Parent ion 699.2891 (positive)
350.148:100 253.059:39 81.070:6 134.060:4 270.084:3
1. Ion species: [2M+H]+
2. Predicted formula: C18H18F3N3O
3. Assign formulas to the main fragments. 350.148 C18H19F3N3O+, 253.059 C12H8F3N2O+, 81.070 C6H9+
4. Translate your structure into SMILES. CC12CC(CN1C(=O)c1ccc(Cn3ccc(C(F)(F)F)n3)cc1)C2
5. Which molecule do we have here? 1-methyl-2-(4-{[3-(trifluoromethyl)-1H-pyrazol-1-yl]methyl}benzoyl)-2-azabicyclo[2.1.1]hexane
6. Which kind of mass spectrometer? Bruker timsTOF Pro 2
7. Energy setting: stepped 20/40/60 eV
8. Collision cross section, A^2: 245.7
